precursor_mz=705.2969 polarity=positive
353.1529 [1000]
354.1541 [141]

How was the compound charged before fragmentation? [2M+H]+. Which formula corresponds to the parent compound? C17H24N2O4S. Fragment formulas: 353.1529 C17H25N2O4S+. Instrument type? Bruker timsTOF Pro 2. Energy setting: 20 eV. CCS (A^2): 283.9.
